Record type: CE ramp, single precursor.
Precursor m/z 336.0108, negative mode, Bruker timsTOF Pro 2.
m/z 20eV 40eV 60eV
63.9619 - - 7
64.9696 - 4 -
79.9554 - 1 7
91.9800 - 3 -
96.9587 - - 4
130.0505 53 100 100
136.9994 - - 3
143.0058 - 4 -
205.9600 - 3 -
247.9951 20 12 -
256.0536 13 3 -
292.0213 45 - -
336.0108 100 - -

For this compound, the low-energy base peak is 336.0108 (C12H12ClFNO5S-) and the high-energy base peak is 130.0505 (C5H8NO3-).
Adduct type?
[M-H]-
From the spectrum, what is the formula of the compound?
C12H13ClFNO5S
Putative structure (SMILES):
O=C(O)C1CN(S(=O)(=O)Cc2ccc(F)cc2Cl)CCO1
